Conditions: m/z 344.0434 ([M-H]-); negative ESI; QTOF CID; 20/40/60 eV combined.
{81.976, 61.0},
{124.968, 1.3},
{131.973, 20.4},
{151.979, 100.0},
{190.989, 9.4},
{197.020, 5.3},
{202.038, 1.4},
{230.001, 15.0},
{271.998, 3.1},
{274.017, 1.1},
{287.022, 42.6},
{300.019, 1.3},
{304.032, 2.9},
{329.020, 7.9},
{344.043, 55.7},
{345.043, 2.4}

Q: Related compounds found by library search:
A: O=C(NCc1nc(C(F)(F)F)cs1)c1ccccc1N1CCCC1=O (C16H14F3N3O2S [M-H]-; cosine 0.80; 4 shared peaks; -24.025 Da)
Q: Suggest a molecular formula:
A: C12H10F3N5O2S
Q: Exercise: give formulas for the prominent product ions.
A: 329.020 C11H6F3N5O2S-, 151.979 C4HF3NS-, 131.973 C4F2NS-, 81.976 C3NS-
Q: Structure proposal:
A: Cn1c(=O)c2c(ncn2Cc2nc(C(F)(F)F)cs2)n(C)c1=O
Q: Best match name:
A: 1,3-dimethyl-7-{[4-(trifluoromethyl)-1,3-thiazol-2-yl]methyl}-2,3,6,7-tetrahydro-1H-purine-2,6-dione
